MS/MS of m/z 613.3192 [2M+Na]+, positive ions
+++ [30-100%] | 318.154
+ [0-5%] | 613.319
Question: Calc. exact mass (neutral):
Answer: 295.1644
Question: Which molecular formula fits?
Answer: C13H21N5O3
Question: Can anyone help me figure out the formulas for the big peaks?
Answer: 318.154 C13H21N5NaO3+
Question: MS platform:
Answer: Bruker timsTOF Pro 2
Question: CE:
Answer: 20 eV
Question: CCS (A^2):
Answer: 245.1
